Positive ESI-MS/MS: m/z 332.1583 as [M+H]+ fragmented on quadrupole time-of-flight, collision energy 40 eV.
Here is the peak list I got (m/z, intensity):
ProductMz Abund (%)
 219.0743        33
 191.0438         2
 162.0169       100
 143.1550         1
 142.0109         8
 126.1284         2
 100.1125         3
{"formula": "C15H20F3N3O2", "groups": "amide, lactam, trifluoromethyl", "smiles": "CC(C)CC1C(=O)NCCCN1C(=O)c1c[nH]c(C(F)(F)F)c1"}
